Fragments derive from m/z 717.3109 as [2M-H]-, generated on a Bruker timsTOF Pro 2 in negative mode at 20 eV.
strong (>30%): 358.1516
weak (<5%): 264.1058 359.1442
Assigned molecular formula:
C17H21N5O4
Precursor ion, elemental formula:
C34H41N10O8-
What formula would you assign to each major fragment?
358.1516 C17H20N5O4-
